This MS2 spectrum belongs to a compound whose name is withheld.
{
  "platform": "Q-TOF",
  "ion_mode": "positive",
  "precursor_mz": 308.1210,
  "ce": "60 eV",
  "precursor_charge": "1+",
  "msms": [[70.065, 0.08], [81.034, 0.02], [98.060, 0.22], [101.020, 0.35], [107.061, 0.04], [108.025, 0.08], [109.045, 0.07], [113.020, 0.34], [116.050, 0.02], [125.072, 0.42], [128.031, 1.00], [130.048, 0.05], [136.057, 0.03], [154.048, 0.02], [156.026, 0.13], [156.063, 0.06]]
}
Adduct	[M+H]+
Precursor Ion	C15H16F2N3O2+
Formula	C15H15F2N3O2
Rdbe	9
Smiles	Cc1ncn(CCC(=O)Nc2cc(F)cc(F)c2)c(=O)c1C
